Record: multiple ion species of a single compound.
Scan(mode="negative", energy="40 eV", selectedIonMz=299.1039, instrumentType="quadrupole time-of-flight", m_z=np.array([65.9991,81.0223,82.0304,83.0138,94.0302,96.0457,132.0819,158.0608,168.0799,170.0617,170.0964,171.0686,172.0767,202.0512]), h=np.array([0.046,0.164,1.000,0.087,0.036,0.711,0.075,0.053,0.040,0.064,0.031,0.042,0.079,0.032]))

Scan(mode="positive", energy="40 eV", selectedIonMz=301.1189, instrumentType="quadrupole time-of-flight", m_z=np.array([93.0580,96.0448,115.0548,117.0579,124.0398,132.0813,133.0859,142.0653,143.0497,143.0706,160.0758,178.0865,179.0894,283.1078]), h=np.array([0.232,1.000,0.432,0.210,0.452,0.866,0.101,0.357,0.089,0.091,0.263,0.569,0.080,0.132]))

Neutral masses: 300.1112 from 299.1039 as [M-H]-; 300.1116 from 301.1189 as [M+H]+.
Formula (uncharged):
C16H16N2O4
MS2 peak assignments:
from the [M-H]- precursor, 172.0767 C11H10NO-; 96.0457 C5H6NO-; 83.0138 C4H3O2-; 82.0304 C4H4NO-; 81.0223 C4H3NO-
Inferred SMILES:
Cc1cc(CC(=O)Nc2ccc(C3CC3C(=O)O)cc2)no1
